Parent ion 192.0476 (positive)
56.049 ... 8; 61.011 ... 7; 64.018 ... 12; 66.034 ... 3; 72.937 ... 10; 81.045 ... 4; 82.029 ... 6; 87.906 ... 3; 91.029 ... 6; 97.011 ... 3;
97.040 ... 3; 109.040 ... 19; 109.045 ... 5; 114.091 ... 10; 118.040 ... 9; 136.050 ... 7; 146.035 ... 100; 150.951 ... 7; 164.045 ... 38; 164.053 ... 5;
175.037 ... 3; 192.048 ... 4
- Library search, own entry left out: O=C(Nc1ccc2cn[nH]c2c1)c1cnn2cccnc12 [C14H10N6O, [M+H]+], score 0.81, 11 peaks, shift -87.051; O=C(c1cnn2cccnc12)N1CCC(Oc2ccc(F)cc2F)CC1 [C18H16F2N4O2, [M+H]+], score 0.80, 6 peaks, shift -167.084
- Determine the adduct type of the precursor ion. [M+H-H2O]+
- What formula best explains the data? C10H11NO2S
- Annotate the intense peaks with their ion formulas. 164.053 C9H10NS+
- What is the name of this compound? dicyclopropyl-1,3-thiazole-5-carboxylic acid
- Structure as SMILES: O=C(O)c1sc(C2CC2)nc1C1CC1
- MS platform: Orbitrap ID-X, MSn scans merged into one pseudo-MS2
- Which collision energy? stepped or merged NCE 15/20/40/60
